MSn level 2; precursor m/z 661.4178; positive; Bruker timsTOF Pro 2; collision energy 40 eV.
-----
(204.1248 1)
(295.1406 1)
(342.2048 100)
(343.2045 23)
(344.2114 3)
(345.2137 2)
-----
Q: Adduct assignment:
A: [2M+Na]+
Q: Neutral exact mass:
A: 319.2147
Q: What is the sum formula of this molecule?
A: C19H29NO3
Q: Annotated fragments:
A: 342.2048 C19H29NNaO3+
